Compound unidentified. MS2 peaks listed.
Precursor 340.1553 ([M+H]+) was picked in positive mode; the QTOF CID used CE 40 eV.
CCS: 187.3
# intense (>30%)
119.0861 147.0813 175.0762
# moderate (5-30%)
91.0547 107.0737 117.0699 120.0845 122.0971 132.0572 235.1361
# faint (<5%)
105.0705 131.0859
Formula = C20H21NO4
Name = 5-(5,6-dimethyl-2,3-dihydro-1-benzofuran-3-amido)-2,4-dimethylbenzoic acid
Smiles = Cc1cc2c(cc1C)OCC2C(=O)Nc1cc(C(=O)O)c(C)cc1C
